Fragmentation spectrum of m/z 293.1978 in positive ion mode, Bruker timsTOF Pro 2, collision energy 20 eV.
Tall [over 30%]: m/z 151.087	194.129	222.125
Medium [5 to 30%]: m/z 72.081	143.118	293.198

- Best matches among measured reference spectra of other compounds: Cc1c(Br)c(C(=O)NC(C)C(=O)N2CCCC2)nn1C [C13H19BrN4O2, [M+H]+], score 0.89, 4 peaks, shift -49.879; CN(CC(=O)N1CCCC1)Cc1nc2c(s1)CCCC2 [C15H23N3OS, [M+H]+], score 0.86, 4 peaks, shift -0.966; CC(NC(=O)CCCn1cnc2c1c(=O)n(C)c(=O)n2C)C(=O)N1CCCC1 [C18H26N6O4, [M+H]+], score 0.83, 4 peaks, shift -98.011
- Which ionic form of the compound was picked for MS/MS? [M+H]+
- Based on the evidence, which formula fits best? C15H24N4O2
- Major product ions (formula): 222.125 C11H16N3O2+; 194.129 C10H16N3O+; 151.087 C8H11N2O+
- SMILES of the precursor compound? Cc1n[nH]c(C(C)C)c1C(=O)NC(C)C(=O)N1CCCC1
